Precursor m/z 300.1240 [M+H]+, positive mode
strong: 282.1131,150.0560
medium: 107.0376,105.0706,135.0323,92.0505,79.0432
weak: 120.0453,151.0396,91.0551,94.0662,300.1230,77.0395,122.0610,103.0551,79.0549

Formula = C17H17NO4
Diagnostic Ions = 91.0551 = benzyl/tropylium
Rdbe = 10
Smiles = COc1cc(NC(=O)CCc2ccccc2)ccc1C(=O)O
Instrument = Bruker timsTOF Pro 2
Collision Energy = 20/40/60 eV combined
